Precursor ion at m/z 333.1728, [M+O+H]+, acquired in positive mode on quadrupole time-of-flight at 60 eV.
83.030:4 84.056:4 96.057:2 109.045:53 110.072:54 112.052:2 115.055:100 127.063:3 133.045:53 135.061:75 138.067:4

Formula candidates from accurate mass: C17H21FN4O (+2.1 ppm), C17H29FS2 (+3.6 ppm), C17H24N4S (-4.9 ppm), C13H27ClF2N2O2 (-7.3 ppm); 25 CHNOPSFCl formulas within 10 ppm. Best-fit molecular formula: C17H21FN4O. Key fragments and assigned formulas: 135.061 C9H8F+; 133.045 C9H6F+; 115.055 C9H7+; 110.072 C5H8N3+; 109.045 C7H6F+. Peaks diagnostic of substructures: 109.045 = fluorobenzyl. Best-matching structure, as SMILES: COC1CC(c2nncn2C)N(CC=Cc2ccc(F)cc2)C1.
